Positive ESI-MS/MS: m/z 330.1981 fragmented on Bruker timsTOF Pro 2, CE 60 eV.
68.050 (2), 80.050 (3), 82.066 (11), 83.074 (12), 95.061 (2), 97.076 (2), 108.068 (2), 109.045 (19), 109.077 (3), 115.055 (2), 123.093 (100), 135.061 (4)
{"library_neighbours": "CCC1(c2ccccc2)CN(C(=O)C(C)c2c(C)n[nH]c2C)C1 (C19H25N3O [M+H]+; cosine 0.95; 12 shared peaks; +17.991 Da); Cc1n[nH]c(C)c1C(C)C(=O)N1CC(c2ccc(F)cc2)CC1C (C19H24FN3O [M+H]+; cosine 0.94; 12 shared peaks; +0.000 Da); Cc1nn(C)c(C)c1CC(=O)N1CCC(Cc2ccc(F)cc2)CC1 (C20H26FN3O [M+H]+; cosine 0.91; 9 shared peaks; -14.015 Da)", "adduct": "[M+H]+", "candidate_formulas": "C19H24FN3O (+1.5 ppm), C9H25F2N9S (-4.1 ppm), C22H23N3 (+4.9 ppm), C14H30F2NO3P (-7.0 ppm); 24 CHNOPSFCl formulas within 10 ppm", "formula": "C19H24FN3O", "smiles": "Cc1n[nH]c(C)c1C(C)C(=O)N1CCCC1Cc1ccc(F)cc1"}
